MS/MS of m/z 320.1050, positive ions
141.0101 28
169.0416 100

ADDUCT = [M+H]+
FORMULA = C17H18ClNO3
FRAGMENTS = 169.0416 C9H10ClO+, 141.0101 C7H6ClO+
CLASS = Benzoic acids and derivatives
SMILES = CCOc1ccc(CNCc2ccc(C(=O)O)cc2)cc1Cl
INSTRUMENT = Orbitrap ID-X
COLLISION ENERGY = NCE 20%
